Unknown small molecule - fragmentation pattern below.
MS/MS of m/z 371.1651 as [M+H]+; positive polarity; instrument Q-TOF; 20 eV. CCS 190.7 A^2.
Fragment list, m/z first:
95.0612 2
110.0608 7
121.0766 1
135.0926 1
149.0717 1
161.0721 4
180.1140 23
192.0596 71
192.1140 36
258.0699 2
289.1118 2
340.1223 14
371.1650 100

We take [M+H]+, so the intact neutral weighs 371.1651 - 1.0073 = 370.1578 Da.
Accurate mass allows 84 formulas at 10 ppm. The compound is C18H22N6OS (+0.7 ppm, 11 rings plus double bonds).
Annotated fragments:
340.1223 C17H18N5OS+, loss of methylamine (CH5N)
192.1140 C10H14N3O+, loss of C8H9N3S
192.0596 C9H10N3S+, loss of C9H13N3O
180.1140 C9H14N3O+, loss of C9H9N3S
161.0721 C9H9N2O+, loss of C9H14N4S
110.0608 C6H8NO+, loss of C12H15N5S
Substructures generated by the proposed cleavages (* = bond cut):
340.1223 *C(=O)CC(CNc1ncnc2sc(CC)cc12)C(*)c1cnn(C)c1
192.1140 *CC1CC(=O)N(C)C1c1cnn(C)c1
192.0596 *CNc1ncnc2sc(CC)cc12
180.1140 *C1CC(=O)N(C)C1c1cnn(C)c1
Formula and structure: C18H22N6OS; CCc1cc2c(NCC3CC(=O)N(C)C3c3cnn(C)c3)ncnc2s1
